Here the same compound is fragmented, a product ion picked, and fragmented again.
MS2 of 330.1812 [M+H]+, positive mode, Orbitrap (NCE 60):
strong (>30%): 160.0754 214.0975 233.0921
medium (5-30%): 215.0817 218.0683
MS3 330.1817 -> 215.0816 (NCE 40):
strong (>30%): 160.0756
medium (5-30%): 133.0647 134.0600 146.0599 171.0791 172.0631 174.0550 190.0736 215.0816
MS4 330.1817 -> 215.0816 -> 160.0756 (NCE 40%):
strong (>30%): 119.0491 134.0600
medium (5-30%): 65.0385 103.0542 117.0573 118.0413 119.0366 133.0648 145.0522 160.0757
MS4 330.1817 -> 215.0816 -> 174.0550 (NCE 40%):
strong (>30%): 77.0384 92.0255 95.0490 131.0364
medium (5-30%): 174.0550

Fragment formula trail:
C18H24N3O3+ -(C6H13NO)-> C12H11N2O2+ -(C2HNO)-> C10H10NO+
C18H24N3O3+ -(C6H13NO)-> C12H11N2O2+ -(C2H3N)-> C10H8NO2+
formula: C18H23N3O3
smiles: COc1cccc(-c2nc(C(=O)N3CCOCC3(C)C)c(C)[nH]2)c1
